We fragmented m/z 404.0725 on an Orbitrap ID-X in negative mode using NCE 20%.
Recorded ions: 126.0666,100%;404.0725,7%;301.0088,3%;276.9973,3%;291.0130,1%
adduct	[M-H]-
formula	C17H20BrN5O2
groups	amide, tertiary amine, benzene ring, indole, aryl bromide
smiles	CN(C)Cc1nc(C(C)(C)NC(=O)c2cc3ccc(Br)cc3[nH]2)no1
name	6-bromo-N-(2-{5-[(dimethylamino)methyl]-1,2,4-oxadiazol-3-yl}propan-2-yl)-1H-indole-2-carboxamide
